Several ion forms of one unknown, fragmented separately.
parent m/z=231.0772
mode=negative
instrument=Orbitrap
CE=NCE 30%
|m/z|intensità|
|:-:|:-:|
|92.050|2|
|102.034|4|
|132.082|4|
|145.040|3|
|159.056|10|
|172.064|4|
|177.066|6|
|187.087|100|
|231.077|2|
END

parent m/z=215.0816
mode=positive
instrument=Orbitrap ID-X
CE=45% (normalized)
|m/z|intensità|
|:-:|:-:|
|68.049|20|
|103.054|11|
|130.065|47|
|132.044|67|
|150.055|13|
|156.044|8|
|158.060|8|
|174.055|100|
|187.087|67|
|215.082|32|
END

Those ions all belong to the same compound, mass 232.0845 from 231.0772 as [M-H]-, 232.0849 from 215.0816 as [M+H-H2O]+.
Q: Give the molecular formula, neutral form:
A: C12H12N2O3
Q: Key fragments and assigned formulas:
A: from the [M-H]- precursor, 187.087 C11H11N2O-; 172.064 C10H8N2O-; 159.056 C9H7N2O-; 145.040 C8H5N2O-
Q: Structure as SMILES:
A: C(CC(=O)O)c1nc2ccccc2c(=O)n1C
